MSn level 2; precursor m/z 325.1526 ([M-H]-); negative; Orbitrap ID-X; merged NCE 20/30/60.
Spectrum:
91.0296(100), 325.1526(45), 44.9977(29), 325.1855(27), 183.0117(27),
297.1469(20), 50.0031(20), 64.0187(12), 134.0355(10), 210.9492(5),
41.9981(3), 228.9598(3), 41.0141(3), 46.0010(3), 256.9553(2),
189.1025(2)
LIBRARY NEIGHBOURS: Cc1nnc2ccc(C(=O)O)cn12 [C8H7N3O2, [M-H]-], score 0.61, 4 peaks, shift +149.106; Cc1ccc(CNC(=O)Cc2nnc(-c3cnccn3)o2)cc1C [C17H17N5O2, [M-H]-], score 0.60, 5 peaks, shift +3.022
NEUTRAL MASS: 326.1604
FORMULA: C15H18N8O
FRAGMENTS: 91.0296 C5H3N2-; 64.0187 C4H2N-; 50.0031 C3N-; 41.9981 CNO-
DIAGNOSTIC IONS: 41.9981 = cyanate
SMILES: CN1CC(NC(=O)c2ccn3nnnc3c2)C(c2cncn2C)C1
